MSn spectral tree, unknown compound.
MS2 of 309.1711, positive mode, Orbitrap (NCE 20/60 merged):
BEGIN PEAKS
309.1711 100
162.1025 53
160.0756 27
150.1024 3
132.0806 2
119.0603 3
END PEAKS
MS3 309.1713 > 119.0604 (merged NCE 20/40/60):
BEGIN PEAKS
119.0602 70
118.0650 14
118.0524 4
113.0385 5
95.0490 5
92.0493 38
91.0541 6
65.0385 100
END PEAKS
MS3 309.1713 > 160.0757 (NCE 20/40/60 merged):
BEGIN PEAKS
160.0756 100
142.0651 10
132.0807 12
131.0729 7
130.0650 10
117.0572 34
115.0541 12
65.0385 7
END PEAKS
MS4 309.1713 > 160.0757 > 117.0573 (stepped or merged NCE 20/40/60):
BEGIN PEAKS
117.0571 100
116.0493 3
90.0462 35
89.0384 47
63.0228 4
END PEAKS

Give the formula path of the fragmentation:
C18H21N4O+ -(C11H14N2O)-> C7H7N2+
C18H21N4O+ -(C8H11N3)-> C10H10NO+ -(C2H3O)-> C8H7N+
Adduct	[M+H]+
Formula	C18H20N4O
Smiles	O=c1cccc2n1CC1CC2CN(c2ncnc3c2CCC3)C1
